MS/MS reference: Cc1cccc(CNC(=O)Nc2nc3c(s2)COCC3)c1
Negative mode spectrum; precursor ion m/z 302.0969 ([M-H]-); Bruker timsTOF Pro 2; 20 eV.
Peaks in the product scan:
83.9911 4 C3H2NS-
125.0179 100 C5H5N2S-
150.9972 30 C6H3N2OS-
155.0281 23 C6H7N2OS-
272.0868 52 C14H14N3OS-
302.0982 11 C15H16N3O2S-
CCS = 180.1
